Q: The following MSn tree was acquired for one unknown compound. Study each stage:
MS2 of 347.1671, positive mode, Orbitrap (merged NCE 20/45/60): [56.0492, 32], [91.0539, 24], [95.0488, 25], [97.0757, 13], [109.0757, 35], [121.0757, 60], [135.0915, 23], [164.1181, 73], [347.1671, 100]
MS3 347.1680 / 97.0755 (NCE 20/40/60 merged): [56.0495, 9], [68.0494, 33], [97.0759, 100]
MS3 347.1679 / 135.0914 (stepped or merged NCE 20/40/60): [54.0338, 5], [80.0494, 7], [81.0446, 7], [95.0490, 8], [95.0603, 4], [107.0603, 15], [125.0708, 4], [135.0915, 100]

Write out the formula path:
C18H21F2N4O+, minus C10H10F2N2O gives C8H11N2+
ADDUCT	[M+H]+
FORMULA	C18H20F2N4O
SMILES	O=C(NC(c1ccccc1)C(F)F)N1CCn2nc(C3CC3)cc2C1
